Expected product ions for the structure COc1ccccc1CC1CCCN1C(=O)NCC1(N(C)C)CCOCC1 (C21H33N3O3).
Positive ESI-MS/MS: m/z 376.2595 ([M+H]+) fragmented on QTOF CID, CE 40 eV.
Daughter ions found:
{91.0551, 4} C7H7+
{96.0817, 2} C6H10N+
{97.0654, 8} C6H9O+
{110.0607, 2} C6H8NO+
{114.0926, 2} C6H12NO+
{121.0654, 35} C8H9O+
{147.0815, 3} C10H11O+
{175.1122, 8} C12H15O+
{185.1291, 11} C9H17N2O2+
{190.1232, 5} C12H16NO+
{192.1389, 58} C12H18NO+
{218.1182, 100} C13H16NO2+
{331.2028, 5} C19H27N2O3+
